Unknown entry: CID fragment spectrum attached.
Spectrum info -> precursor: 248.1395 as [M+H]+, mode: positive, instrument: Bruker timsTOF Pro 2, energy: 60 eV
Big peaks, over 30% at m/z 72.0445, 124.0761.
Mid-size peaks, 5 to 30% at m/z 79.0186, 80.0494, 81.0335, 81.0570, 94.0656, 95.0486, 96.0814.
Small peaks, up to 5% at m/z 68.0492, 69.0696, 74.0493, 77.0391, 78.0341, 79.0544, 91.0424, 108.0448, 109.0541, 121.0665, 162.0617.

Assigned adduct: [M+H]+. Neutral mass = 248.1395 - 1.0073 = 247.1322 Da.
Formula: C13H17N3O2, +0.6 ppm, RDBE 7 (one of 6 candidates at 10 ppm).
My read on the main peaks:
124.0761 C7H10NO+, loss of C6H8N2O
96.0814 C6H10N+, loss of C7H8N2O2
94.0656 C6H8N+, loss of C7H10N2O2
81.0570 C5H7N+, loss of C8H11N2O2
81.0335 C5H5O+, loss of C8H13N3O
80.0494 C5H6N+, loss of C8H12N2O2
79.0186 C5H3O+, loss of C8H15N3O
72.0445 C3H6NO+, loss of C10H12N2O
Fragments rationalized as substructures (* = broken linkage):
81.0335 *Cc1ccc(*)o1
79.0186 *Cc1ccc(*)o1
72.0445 *C(=O)N(C)C
Pretty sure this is Cc1cc(C)n(Cc2ccc(C(=O)N(C)C)o2)n1 - formula checks out as C13H17N3O2.
